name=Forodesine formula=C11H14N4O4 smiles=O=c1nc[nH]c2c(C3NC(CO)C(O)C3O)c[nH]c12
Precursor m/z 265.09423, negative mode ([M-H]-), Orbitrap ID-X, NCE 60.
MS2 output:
m/z 176.04605 intensiteit 11 "C8H6N3O2-"
m/z 161.04627 intensiteit 5 "C7H5N4O-"
m/z 148.05109 intensiteit 6 "C7H6N3O-"
m/z 147.04344 intensiteit 4 "C7H5N3O-"
m/z 146.03549 intensiteit 14 "C7H4N3O-"
m/z 134.03554 intensiteit 7 "C6H4N3O-"
m/z 133.04027 intensiteit 45 "C7H5N2O-"
m/z 131.02458 intensiteit 3 "C7H3N2O-"
m/z 118.04063 intensiteit 7 "C6H4N3-"
m/z 105.04535 intensiteit 100
m/z 104.03750 intensiteit 10
m/z 103.02970 intensiteit 4
m/z 91.02966 intensiteit 10
m/z 78.03438 intensiteit 6 "C5H4N-"
m/z 41.99806 intensiteit 3 "CNO-"
